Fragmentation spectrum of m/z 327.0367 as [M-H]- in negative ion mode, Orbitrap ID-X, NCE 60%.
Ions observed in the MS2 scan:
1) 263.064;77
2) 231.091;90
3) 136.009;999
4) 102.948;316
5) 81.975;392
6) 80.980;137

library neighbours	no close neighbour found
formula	C17H13ClN2OS
smiles	C(=O)(NN=C(C)c1ccc(Cl)s1)c1cccc2ccccc12
name	N'-[1-(5-chloro-2-thienyl)ethylidene]-1-naphthohydrazide
